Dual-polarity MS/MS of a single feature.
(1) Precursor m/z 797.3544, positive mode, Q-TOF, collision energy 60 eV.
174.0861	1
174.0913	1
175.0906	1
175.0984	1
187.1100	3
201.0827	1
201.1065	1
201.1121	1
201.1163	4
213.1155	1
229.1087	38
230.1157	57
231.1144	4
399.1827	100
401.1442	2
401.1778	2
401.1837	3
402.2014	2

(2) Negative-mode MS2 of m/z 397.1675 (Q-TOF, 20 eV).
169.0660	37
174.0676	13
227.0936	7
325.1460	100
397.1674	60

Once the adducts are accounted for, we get 398.1736 from 797.3544 as [2M+H]+, 398.1748 from 397.1675 as [M-H]-.
Q: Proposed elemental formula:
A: C24H22N4O2
Q: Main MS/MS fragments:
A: from the [2M+H]+ precursor, 399.1827 C24H23N4O2+, 229.1087 C12H13N4O+
Q: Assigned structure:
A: C(=O)(Nc1cccc(-c2nncn2C)c1)C(C)Oc1ccc(-c2ccccc2)cc1
